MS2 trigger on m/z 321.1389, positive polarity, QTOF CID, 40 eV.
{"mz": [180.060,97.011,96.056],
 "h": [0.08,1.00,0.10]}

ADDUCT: [M+H]+
FORMULA: C15H20N4O2S
PRECURSOR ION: C15H21N4O2S+
FRAGMENTS: 180.060 C8H10N3S+, 97.011 C5H5S+, 96.056 C4H6N3+
SMILES: O=C(NCC(=O)Nc1ccnn1Cc1ccsc1)C(C)CC
